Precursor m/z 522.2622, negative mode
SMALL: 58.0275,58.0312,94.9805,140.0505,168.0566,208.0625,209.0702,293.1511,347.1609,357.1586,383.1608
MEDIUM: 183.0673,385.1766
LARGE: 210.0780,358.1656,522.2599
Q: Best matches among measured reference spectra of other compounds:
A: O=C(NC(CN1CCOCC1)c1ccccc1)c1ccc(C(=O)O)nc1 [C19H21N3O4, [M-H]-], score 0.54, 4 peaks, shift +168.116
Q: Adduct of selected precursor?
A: [M-H]-
Q: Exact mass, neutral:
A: 523.2696
Q: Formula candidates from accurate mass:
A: C30H33N7O2 (-0.2 ppm), C25H44F2NO4PS (-0.4 ppm), C21H41N5O8S (+3.6 ppm), C25H41F3NO5P (+3.9 ppm); 112 CHNOPSFCl formulas within 5 ppm
Q: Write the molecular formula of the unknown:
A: C30H33N7O2
Q: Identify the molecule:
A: Discontinued See A191400
Q: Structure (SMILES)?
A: C=CC(=O)N1CCCC(n2nc(-c3cccc(C(=O)Nc4ccc(C(C)C)c(C)c4)c3)c3c(N)ncnc32)C1
Q: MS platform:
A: Orbitrap ID-X
Q: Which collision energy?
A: merged NCE 20/60
